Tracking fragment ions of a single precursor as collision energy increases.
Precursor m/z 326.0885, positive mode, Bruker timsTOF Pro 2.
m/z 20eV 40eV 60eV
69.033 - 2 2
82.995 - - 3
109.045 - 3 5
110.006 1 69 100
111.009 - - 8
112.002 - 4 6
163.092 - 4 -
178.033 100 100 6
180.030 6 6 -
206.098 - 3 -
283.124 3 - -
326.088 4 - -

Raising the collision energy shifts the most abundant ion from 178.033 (C9H8NOS+) to 110.006 (C5H4NS+).
What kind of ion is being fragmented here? [M+H]+
Fragment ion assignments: 178.033 C9H8NOS+; 110.006 C5H4NS+
Write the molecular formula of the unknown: C15H19NO3S2
Canonical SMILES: Cc1oc(-c2ccsc2)nc1CS(=O)CC1CCCCO1
